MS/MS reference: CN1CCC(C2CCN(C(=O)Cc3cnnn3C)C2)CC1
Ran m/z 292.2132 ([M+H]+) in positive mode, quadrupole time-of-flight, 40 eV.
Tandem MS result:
[96.0815   21 "C6H10N+" / 98.0606   16 "C5H8NO+" / 98.0967   14 "C6H12N+" / 125.0716   34 / 152.1442   58 "C10H18N+" / 195.1501   28 "C11H19N2O+" / 223.1814   26 / 264.2082   100]
